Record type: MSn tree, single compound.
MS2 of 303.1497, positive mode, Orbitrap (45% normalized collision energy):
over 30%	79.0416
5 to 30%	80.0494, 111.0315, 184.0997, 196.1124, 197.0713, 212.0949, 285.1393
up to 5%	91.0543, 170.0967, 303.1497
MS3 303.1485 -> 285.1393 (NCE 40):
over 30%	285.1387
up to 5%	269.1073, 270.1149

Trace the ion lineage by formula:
C20H19N2O+ -(H2O)-> C20H17N2+
{"adduct": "[M+H]+", "formula": "C20H18N2O", "smiles": "Cc1ccc(N(Cc2ccccc2)C(=O)c2ccncc2)cc1"}
